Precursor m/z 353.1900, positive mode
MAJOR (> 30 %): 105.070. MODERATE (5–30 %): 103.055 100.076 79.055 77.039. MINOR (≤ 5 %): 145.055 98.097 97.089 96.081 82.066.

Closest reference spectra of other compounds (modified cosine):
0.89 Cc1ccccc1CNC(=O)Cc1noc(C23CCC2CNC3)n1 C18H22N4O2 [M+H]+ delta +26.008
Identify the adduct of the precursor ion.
[M+H]+
Molecular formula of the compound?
C18H28N2O3S
Identify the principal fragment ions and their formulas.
105.070 C8H9+; 103.055 C8H7+; 100.076 C5H10NO+; 98.097 C6H12N+; 97.089 C6H11N+; 79.055 C6H7+; 77.039 C6H5+
Please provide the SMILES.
Cc1ccc(C)c(S(=O)(=O)N2CCC(CN3CCOCC3)CC2)c1
MS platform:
Bruker timsTOF Pro 2
Collision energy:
60 eV
Collision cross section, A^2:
179.7
